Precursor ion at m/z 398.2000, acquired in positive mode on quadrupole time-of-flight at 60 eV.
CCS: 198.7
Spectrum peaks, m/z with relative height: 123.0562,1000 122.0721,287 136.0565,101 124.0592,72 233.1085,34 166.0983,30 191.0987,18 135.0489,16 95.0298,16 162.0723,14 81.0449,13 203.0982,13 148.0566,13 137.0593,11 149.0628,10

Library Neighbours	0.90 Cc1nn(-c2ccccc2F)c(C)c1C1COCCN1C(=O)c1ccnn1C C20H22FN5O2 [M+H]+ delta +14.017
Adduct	[M+H]+
Formula	C21H24FN5O2
Smiles	Cc1nn(-c2ccccc2F)c(C)c1C1COCCN1C(=O)c1cc(C)n(C)n1
